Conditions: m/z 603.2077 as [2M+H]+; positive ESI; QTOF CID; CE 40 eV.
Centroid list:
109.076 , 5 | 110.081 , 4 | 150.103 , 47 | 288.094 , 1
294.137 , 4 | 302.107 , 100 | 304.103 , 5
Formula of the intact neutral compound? C14H15N5OS
Structure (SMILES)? C1CN(Cc2nc(-c3cccs3)no2)Cc2ncn(C)c21
